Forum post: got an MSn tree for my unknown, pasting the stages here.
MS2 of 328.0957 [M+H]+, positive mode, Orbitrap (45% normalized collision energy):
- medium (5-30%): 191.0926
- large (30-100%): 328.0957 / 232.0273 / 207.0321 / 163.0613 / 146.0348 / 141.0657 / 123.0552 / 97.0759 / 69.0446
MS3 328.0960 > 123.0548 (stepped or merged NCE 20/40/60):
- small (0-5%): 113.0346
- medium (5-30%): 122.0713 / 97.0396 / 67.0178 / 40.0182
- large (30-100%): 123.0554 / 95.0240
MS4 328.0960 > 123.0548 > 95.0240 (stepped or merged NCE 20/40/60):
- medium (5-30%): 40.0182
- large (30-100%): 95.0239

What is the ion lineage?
C16H15ClN5O+ -(C10H8ClN3)-> C6H7N2O+ -(C2H4)-> C4H3N2O+
{"formula": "C16H14ClN5O", "smiles": "CCn1ccc(C(=O)Nc2cnc(-c3cccc(Cl)c3)nc2)n1"}
